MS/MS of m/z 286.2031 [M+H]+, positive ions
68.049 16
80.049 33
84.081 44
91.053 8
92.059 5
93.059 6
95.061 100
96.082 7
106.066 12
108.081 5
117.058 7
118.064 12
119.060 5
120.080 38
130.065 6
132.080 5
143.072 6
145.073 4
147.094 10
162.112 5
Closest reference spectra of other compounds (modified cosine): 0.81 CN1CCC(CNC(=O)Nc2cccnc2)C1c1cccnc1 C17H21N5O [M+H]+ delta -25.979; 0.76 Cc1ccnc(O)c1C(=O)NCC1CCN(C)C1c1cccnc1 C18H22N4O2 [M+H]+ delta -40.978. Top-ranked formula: C16H23N5. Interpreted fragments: 120.080 C8H10N+, 95.061 C5H7N2+, 84.081 C5H10N+, 80.049 C5H6N+, 68.049 C4H6N+. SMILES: Cc1n[nH]cc1CNCC1CCN(C)C1c1cccnc1. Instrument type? Bruker timsTOF Pro 2. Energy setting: 60 eV. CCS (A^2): 166.2.
